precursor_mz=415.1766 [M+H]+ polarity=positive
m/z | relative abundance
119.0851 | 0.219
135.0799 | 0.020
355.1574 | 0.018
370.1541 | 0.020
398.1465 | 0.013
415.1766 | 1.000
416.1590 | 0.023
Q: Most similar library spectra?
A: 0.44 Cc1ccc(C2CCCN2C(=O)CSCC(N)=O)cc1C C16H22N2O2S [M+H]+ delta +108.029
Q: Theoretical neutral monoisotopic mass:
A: 414.1692
Q: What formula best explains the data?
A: C24H22N4O3
Q: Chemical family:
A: Azoles / Imidazoles
Q: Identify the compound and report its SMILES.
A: c1(-c2ccc(-n3ccnc3)cc2)ccc(CCC(=O)O)n1-c1ccc(C(N)=O)cc1C
Q: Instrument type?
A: Orbitrap ID-X
Q: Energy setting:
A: NCE 20%
